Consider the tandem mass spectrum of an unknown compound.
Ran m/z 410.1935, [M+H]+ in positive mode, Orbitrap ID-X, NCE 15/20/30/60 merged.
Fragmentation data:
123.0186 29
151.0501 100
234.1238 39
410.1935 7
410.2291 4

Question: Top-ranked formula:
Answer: C20H23N7O3
Question: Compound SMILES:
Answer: Cn1cc(-c2cnc(OC3CCN(C(=O)c4cnn5c4OCCC5)CC3)nc2)cn1
